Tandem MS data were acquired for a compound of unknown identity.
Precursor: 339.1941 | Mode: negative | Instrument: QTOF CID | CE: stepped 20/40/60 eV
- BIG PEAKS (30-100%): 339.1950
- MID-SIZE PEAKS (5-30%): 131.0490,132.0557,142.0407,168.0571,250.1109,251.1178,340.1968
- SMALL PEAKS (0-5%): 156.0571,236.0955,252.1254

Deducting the [M-H]- adduct from the precursor gives 339.1941 + 1.0073 = 340.2014 Da.
34 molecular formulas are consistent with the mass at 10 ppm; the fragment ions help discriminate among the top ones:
C18H24N6O +0.6 ppm, 92%
C14H29FN2O6 +1.2 ppm, 53%
C10H28N8O3S +2.6 ppm, 47%
C13H24F4N6 +4.5 ppm, 56%
C14H32N2O5S -5.3 ppm, 54%
Best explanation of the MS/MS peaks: C18H24N6O (+0.6 ppm, RDBE 10).
So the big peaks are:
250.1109 C14H12N5-, loss of C4H11NO
168.0571 C10H6N3-, loss of C8H17N3O
156.0571 C9H6N3-, loss of C9H17N3O
Verdict: CCN1CCOC(CNc2nc3ccccc3[nH]2)C1c1ccnn1C (formula C18H24N6O).
